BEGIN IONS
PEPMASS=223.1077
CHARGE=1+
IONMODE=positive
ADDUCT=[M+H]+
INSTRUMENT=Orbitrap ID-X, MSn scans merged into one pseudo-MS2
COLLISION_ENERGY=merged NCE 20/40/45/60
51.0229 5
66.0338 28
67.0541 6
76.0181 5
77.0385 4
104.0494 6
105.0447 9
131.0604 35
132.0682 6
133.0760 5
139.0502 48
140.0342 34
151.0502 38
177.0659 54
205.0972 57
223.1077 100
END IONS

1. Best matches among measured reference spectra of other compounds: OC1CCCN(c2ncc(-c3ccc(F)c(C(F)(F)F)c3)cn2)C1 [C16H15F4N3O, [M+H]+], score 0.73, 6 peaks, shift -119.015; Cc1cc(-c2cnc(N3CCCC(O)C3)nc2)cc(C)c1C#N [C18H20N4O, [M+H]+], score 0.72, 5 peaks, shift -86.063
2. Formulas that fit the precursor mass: C11H14N2O3 (-0.1 ppm), C9H16F2N2S (+0.9 ppm), C6H15ClN6O (+3.8 ppm)
3. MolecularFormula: C11H14N2O3
4. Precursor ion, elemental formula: C11H15N2O3+
5. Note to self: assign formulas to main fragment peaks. 205.0972 C11H13N2O2+, 177.0659 C9H9N2O2+, 151.0502 C7H7N2O2+, 139.0502 C6H7N2O2+, 131.0604 C8H7N2+
6. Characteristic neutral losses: H2O (water) to 205.0972
7. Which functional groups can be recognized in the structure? carboxylic acid; alcohol; pyridine; pyrrolidine
8. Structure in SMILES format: c1cnc(N2CCCC2CO)cc1C(=O)O
